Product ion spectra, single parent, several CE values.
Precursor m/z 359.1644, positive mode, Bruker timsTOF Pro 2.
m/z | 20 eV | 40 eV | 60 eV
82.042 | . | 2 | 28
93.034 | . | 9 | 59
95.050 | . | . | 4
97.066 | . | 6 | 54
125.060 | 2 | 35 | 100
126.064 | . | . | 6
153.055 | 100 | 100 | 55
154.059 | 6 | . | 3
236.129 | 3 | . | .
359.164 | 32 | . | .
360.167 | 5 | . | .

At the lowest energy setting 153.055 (C8H9O3+) is the base peak; at the highest, 125.060 (C7H9O2+) is.
{"adduct": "[M+H]+", "fragments": "153.055 C8H9O3+, 125.060 C7H9O2+, 97.066 C6H9O+, 93.034 C6H5O+, 82.042 C5H6O+", "formula": "C16H26N2O5S", "smiles": "CCCS(=O)(=O)NC1CCN(Cc2cc(C)c(C(=O)OC)o2)CC1"}
